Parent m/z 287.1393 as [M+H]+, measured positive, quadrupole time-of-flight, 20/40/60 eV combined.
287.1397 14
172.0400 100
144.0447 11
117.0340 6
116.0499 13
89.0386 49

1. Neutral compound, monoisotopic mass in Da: 286.1317
2. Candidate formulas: C16H18N2O3 (+1.0 ppm), C9H24ClN4O2P (-1.8 ppm), C11H19ClN6O (+4.0 ppm), C14H15FN6 (-7.7 ppm); 31 CHNOPSFCl formulas within 10 ppm
3. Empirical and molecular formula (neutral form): C16H18N2O3
4. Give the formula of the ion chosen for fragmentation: C16H19N2O3+
5. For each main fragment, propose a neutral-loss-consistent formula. 172.0400 C10H6NO2+, 144.0447 C9H6NO+, 116.0499 C8H6N+, 89.0386 C7H5+
6. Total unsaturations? 9
7. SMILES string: CC1COCC(C)N1C(=O)c1ccc(-c2cnco2)cc1
